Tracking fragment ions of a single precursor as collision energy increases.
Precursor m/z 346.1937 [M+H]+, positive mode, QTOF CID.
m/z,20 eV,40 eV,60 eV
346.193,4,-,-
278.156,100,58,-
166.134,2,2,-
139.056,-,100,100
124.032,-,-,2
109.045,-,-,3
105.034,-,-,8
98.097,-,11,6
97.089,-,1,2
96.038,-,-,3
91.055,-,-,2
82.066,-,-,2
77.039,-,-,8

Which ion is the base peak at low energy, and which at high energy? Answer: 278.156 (C16H21FNO2+) and 139.056 (C8H8FO+), respectively.
1. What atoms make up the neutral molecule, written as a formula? C19H24FN3O2
2. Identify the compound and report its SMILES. COc1ccc(CCC(=O)N2CCCCC2Cn2cccn2)cc1F
3. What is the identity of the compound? 3-(3-fluoro-4-methoxyphenyl)-1-{2-[(1H-pyrazol-1-yl)methyl]piperidin-1-yl}propan-1-one
